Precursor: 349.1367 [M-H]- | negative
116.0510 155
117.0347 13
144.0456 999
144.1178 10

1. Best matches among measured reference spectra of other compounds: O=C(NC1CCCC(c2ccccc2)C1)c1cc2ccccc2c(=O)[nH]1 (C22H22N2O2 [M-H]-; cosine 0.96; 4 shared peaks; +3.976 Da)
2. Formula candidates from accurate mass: C12H22N4O8 (+0.6 ppm), C10H24F2N4O5S (+1.2 ppm), C10H22ClF3N6O2 (-1.5 ppm), C20H24ClFO2 (-2.6 ppm), C21H19FN2O2 (+2.6 ppm); 70 CHNOPSFCl formulas within 10 ppm
3. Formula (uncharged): C21H19FN2O2
4. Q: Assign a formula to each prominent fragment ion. 144.0456 C9H6NO-; 116.0510 C8H6N-
5. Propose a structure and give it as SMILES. O=C(NC1CCC(c2ccc(F)cc2)C1)c1cc2ccccc2c(=O)[nH]1
6. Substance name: N-[3-(4-fluorophenyl)cyclopentyl]-1-oxo-1,2-dihydroisoquinoline-3-carboxamide
7. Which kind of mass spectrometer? Bruker timsTOF Pro 2
8. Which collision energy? 60 eV
9. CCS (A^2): 186.3
